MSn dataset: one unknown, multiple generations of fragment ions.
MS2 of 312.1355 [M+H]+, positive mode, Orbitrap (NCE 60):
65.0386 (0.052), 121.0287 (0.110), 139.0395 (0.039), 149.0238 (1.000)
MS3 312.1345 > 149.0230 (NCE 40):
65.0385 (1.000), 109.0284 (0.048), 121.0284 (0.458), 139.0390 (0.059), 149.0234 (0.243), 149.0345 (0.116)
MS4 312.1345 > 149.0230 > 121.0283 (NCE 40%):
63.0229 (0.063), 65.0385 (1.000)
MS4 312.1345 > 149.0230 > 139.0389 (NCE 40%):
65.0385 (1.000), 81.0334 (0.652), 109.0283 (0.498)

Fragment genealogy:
C17H18N3O3+ -(C9H13N3)-> C8H5O3+ -(CO)-> C7H5O2+
Q: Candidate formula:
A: C17H17N3O3
Q: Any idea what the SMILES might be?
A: O=C(c1ccc2c(c1)OCO2)N1CCC(Nc2cccnc2)C1
